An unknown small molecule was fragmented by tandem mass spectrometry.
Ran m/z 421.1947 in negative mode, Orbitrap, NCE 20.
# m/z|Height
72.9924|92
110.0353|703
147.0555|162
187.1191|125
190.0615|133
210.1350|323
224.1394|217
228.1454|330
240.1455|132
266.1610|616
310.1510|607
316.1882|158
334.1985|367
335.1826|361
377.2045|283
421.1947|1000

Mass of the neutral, [M-H]- basis: 421.1947 + 1.0073 = 422.2020 Da
Only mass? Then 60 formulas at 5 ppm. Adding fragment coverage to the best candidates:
C15H28F2N8O2S -1.0 ppm, 97%
C17H26N8O5 -1.5 ppm, 100%
C19H29F3N2O5 -2.1 ppm, 97%
C16H32FN6O2PS -2.2 ppm, 87%
C16H29F2N6O3P +3.1 ppm, 100%
Fragment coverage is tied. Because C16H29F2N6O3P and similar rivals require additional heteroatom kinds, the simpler C17H26N8O5 is chosen (-1.5 ppm; RDBE 9).
The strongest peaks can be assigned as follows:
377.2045 C16H25N8O3-, loss of carbon dioxide (CO2)
335.1826 C15H23N6O3-, loss of C2H2N2O2
334.1985 C15H24N7O2-, loss of C2HNO3
310.1510 C13H20N5O4-, loss of C4H5N3O
266.1610 C12H20N5O2-, loss of C5H5N3O3
228.1454 C9H18N5O2-, loss of C8H7N3O3
224.1394 C11H18N3O2-, loss of C6H7N5O3
147.0555 C8H7N2O-, loss of C9H18N6O4
110.0353 C4H4N3O-, loss of C13H21N5O4
Anyone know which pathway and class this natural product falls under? Carbohydrates / Nucleosides
We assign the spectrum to Blasticidin S, formula C17H26N8O5, SMILES C(N)(CCN(C)C(=N)N)CC(=O)NC1C=CC(n2ccc(N)nc2=O)OC1C(=O)O.
